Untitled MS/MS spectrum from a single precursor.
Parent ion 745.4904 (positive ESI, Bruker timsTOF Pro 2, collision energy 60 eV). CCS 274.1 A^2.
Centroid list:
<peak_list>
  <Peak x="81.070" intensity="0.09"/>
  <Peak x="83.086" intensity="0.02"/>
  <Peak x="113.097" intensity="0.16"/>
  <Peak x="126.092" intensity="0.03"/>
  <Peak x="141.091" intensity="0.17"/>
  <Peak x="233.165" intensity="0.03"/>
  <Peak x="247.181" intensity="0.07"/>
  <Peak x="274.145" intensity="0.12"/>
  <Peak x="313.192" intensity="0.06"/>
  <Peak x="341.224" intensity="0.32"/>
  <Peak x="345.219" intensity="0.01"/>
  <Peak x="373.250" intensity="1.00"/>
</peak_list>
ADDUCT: [2M+H]+
FORMULA: C22H32N2O3
GROUPS: amide, methoxy, benzene ring, piperidine
SMILES: c1(C(=O)N2CCCC(C)C2)ccc(NC(=O)C2(CCOC)CCC2)c(C)c1
